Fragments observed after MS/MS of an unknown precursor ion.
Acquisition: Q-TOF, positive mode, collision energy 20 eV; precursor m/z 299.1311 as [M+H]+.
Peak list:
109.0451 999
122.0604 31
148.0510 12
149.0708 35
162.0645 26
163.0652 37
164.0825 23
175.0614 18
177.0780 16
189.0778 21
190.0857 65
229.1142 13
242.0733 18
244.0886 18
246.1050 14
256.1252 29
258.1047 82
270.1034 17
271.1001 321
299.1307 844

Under [M+H]+, neutral M equals 299.1311 - 1.0073 = 298.1238 Da.
Searched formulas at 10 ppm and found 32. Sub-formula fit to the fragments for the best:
C13H16F2N4O2 -1.0 ppm, 93%
C16H15FN4O +2.8 ppm, 97%
C16H23FS2 +4.4 ppm, 80%
Final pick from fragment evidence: C16H15FN4O, at +2.8 ppm, RDBE 11.
Explaining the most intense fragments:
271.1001 C14H12FN4O+, loss of ethylene (C2H4)
190.0857 C9H10N4O+, loss of C7H6F
109.0451 C7H6F+, loss of C9H10N4O; fluorobenzyl
Fragment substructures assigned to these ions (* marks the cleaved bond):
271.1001 *C(*)N(Cc1ccccc1F)c1ncnc2onc(C)c12
190.0857 *N(c1ncnc2onc(C)c12)C1CC1
109.0451 *Cc1ccccc1F
Taken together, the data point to C1(N(Cc2ccccc2F)c2ncnc3onc(C)c23)CC1 (C16H15FN4O).
